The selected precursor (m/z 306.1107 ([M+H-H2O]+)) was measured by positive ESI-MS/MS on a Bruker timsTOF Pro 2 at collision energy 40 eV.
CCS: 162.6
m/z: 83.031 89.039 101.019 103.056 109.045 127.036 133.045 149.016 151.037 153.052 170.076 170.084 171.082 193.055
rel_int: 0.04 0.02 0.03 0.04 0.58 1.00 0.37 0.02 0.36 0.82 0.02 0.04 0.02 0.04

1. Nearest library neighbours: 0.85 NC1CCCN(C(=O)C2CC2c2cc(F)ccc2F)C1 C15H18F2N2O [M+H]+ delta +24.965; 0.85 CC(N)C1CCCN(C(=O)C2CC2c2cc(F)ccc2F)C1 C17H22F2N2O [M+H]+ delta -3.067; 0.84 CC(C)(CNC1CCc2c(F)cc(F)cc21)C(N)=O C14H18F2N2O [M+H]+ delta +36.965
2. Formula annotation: C17H16F3NO2
3. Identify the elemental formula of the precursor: C17H15F3NO+
4. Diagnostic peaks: 109.045 = fluorobenzyl
5. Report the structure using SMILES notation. O=C(Cc1ccccc1F)NCC(O)Cc1ccc(F)cc1F
